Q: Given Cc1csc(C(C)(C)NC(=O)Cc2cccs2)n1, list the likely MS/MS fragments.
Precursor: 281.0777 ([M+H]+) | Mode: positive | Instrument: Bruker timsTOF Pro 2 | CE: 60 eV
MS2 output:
mz,intensity,formula
68.0501,6,C4H6N+
72.0035,5,
73.0114,32,
97.0108,13,C5H5S+
100.0219,30,C4H6NS+
112.0220,21,C5H6NS+
124.0222,7,C6H6NS+
140.0533,100,C7H10NS+
Collision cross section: 161.7
